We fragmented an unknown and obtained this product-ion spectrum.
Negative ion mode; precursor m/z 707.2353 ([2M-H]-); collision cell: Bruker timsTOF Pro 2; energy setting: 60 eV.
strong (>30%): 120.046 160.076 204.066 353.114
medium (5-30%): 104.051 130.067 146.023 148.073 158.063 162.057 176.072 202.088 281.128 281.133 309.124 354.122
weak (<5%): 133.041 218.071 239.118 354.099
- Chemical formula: C19H18N2O5
- Structure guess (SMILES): CC1Oc2ccccc2N(CC(=O)NCc2cccc(C(=O)O)c2)C1=O
